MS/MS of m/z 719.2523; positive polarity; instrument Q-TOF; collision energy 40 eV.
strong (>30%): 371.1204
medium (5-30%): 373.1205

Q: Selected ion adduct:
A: [2M+Na]+
Q: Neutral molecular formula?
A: C18H21FN2O2S
Q: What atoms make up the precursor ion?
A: C36H42F2N4NaO4S2+
